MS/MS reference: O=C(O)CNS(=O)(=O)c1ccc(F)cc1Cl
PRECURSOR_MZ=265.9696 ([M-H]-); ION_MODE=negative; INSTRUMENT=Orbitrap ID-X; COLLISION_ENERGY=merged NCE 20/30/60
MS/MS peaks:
strong (>30%): 128.991 192.953 201.997
medium (5-30%): 72.009 77.965 111.025 158.992 174.987 207.964 229.993 265.969
weak (<5%): 64.970 157.984
